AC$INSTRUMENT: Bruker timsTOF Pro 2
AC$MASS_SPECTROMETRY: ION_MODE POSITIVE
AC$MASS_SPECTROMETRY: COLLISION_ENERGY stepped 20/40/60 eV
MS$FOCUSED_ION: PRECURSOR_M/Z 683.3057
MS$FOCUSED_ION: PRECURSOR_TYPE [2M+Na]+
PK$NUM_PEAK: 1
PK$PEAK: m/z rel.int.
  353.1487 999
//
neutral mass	330.1580
formula	C18H22N2O4
